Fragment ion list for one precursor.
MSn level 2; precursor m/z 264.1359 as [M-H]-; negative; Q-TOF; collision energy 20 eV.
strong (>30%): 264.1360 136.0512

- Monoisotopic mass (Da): 265.1426
- Formula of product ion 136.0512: C6H6N3O-
- Determine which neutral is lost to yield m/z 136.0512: C7H12O2
- Which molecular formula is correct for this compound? C13H19N3O3
- Compound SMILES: CCC(CC)(CC(=O)O)NC(=O)c1ccc(C)nn1
